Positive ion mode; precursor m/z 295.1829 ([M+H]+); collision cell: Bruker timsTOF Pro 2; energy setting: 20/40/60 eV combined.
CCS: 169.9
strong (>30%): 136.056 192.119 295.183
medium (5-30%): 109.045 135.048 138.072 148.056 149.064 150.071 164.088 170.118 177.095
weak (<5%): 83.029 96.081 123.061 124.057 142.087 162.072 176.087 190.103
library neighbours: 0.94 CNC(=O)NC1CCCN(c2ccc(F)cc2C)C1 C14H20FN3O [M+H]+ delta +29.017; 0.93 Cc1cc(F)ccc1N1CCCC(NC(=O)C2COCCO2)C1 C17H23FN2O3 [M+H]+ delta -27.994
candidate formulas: C16H26N2OS (-3.3 ppm), C16H23FN2O2 (+4.3 ppm), C13H27FN2O2S (-7.2 ppm), C14H31O2PS (-8.9 ppm), C21H23F (-9.4 ppm); 16 CHNOPSFCl formulas within 10 ppm
formula: C16H23FN2O2
precursor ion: C16H24FN2O2+
smiles: CCOCC(=O)NC1CCCN(c2ccc(F)cc2C)C1
